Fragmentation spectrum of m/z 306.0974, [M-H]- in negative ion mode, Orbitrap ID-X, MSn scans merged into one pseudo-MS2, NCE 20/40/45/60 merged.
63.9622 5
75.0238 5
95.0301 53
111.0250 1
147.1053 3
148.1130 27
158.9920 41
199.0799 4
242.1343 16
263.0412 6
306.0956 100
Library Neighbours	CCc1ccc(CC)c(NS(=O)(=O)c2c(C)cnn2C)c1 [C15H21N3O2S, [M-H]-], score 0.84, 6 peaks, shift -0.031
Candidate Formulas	C10H18ClN5O4 (-0.2 ppm), C14H12F3N5 (+0.6 ppm), C16H18FNO2S (+1.5 ppm), C7H19ClFN5O5 (-3.9 ppm); 16 CHNOPSFCl formulas within 5 ppm
Formula	C16H18FNO2S
Fragments	158.9920 C6H4FO2S-, 148.1130 C10H14N-, 147.1053 C10H13N-, 95.0301 C6H4F-, 75.0238 C6H3-, 63.9622 O2S-
Smiles	CCCCc1ccc(NS(=O)(=O)c2ccc(F)cc2)cc1
